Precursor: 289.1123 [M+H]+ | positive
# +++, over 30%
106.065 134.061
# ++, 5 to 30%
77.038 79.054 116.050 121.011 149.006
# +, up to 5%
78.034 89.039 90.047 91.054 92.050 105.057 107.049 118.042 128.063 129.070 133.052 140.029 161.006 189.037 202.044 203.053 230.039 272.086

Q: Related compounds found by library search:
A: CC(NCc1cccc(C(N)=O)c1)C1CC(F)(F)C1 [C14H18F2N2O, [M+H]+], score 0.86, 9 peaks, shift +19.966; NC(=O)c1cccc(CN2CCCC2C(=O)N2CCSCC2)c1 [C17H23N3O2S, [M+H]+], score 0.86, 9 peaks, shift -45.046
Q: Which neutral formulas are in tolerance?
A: C14H22ClO2P (+1.5 ppm), C14H16N4OS (+1.9 ppm), C12H23Cl2FO2 (-3.1 ppm), C16H14F2N2O (-8.3 ppm); 37 CHNOPSFCl formulas within 10 ppm
Q: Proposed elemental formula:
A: C14H16N4OS
Q: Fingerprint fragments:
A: 91.054 = benzyl/tropylium; 77.038 = phenyl
Q: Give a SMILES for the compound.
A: C=CCn1c(C)nnc1SCc1cccc(C(N)=O)c1
Q: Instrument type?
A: Bruker timsTOF Pro 2
Q: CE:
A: 40 eV
Q: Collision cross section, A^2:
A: 157.6
